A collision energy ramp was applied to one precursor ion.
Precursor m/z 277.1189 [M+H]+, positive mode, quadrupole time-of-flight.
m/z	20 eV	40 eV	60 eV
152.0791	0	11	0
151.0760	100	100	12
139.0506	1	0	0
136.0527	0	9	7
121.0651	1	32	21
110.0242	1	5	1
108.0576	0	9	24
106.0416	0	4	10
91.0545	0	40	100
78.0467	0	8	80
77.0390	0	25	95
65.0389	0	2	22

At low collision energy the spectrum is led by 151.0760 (C9H11O2+); at high energy, 91.0545 (C7H7+) takes over.
1. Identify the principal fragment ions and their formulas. 151.0760 C9H11O2+; 121.0651 C8H9O+; 108.0576 C7H8O+; 91.0545 C7H7+; 78.0467 C6H6+; 77.0390 C6H5+
2. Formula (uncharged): C14H16N2O4
3. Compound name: N-[(3,5-dimethoxyphenyl)methyl]-3-methyl-1,2-oxazole-5-carboxamide
4. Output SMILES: COc1cc(CNC(=O)c2cc(C)no2)cc(OC)c1
